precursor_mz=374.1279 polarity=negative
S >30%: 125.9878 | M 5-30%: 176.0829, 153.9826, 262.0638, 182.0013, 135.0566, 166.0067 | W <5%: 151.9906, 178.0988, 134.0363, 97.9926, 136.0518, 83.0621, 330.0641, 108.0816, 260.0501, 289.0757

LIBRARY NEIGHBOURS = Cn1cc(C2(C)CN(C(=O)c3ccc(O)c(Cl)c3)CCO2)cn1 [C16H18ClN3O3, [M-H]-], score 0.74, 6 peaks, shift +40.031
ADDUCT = [M-H]-
CANDIDATE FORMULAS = C19H22ClN3O3 (+0.6 ppm), C17H24ClF2N3S (+1.1 ppm), C11H20F3N5O6 (-3.7 ppm), C12H18F5N5O3 (+5.9 ppm), C12H27ClFN5OS2 (+5.9 ppm); 94 CHNOPSFCl formulas within 10 ppm
FORMULA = C19H22ClN3O3
FRAGMENTS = 262.0638 C14H13ClNO2-, 182.0013 C8H5ClNO2-, 176.0829 C9H10N3O-
SMILES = CC(C)c1noc(C23CCCC2CN(C(=O)c2ccc(O)c(Cl)c2)C3)n1
INSTRUMENT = Bruker timsTOF Pro 2
COLLISION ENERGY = 60 eV
CCS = 199.5
